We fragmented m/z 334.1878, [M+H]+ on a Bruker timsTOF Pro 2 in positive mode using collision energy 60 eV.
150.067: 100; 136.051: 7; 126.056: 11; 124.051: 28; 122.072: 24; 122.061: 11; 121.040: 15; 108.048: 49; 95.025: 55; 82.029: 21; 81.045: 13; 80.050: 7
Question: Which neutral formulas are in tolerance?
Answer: C16H23N5O3 (+1.3 ppm), C10H24N9O2P (+4.4 ppm), C15H27NO7 (+5.3 ppm), C10H25F2N5O5 (-5.6 ppm), C16H28FNO3S (+9.4 ppm); 22 CHNOPSFCl formulas within 10 ppm
Question: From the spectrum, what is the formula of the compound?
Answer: C16H23N5O3
Question: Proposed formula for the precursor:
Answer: C16H24N5O3+
Question: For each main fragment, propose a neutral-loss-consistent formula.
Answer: 150.067 C7H8N3O+, 124.051 C5H6N3O+, 122.072 C6H8N3+, 95.025 C4H3N2O+, 82.029 C4H4NO+
Question: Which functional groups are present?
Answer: amide; lactam; pyrimidine
Question: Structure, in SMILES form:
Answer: CNC(=O)C1CC(=O)N(C2CN(c3nccc(OC(C)C)n3)C2)C1
